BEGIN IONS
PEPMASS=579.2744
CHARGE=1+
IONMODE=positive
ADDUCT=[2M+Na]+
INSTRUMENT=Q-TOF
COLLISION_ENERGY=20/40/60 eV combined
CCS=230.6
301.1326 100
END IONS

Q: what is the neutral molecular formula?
C15H19FN2O2
